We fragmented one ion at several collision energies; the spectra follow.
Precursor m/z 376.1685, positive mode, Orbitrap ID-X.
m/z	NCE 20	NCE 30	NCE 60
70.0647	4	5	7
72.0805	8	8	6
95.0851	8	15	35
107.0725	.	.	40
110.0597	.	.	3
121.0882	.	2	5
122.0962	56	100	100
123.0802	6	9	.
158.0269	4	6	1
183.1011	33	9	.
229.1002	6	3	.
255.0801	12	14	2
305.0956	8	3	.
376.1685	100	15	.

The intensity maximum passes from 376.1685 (C19H26N3O3S+) at low energy to 122.0962 (C8H12N+) at high energy.
Q: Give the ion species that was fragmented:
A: [M+H]+
Q: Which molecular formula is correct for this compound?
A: C19H25N3O3S
Q: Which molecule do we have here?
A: N-(2,3-DIMETHYLPHENYL)-3,5-DIMETHYL-4-(PYRROLIDINE-1-SULFONYL)-1H-PYRROLE-2-CARBOXAMIDE
Q: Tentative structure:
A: O=C(Nc1cccc(C)c1C)c1[nH]c(C)c(S(=O)(=O)N2CCCC2)c1C
